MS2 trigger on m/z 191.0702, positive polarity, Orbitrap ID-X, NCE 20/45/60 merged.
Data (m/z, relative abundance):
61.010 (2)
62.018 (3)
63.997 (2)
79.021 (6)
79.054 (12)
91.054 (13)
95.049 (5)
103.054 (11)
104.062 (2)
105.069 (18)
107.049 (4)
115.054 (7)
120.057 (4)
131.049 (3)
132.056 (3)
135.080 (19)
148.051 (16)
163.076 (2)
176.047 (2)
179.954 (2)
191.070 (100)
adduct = [M+H]+
neutral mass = 190.0630
formula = C11H10O3
smiles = COc1ccc2oc(=O)cc(C)c2c1
name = 6-Methoxy-4-methylcoumarin
